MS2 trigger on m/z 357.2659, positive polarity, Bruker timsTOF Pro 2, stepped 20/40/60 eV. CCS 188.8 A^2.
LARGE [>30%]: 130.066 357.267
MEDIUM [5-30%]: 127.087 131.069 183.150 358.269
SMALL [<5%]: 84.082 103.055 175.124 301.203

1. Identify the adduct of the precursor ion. [M+H]+
2. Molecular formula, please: C21H32N4O
3. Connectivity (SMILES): CCN(Cc1ccc2[nH]ccc2c1)C(=O)NC1CCN(C(C)(C)C)CC1
